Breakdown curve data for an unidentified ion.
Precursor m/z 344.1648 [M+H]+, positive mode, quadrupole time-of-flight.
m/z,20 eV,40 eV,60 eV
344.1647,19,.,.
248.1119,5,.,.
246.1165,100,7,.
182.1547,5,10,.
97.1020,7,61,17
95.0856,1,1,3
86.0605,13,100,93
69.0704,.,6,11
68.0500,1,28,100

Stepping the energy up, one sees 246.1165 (C11H20NO3S+) lose its lead to 68.0500 (C4H6N+).
{"fragments": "246.1165 C11H20NO3S+; 97.1020 C7H13+; 86.0605 C4H8NO+; 69.0704 C5H9+; 68.0500 C4H6N+", "formula": "C15H25N3O4S", "smiles": "CCc1noc(C2CC(O)CN2S(=O)(=O)CC2CCCCC2)n1"}
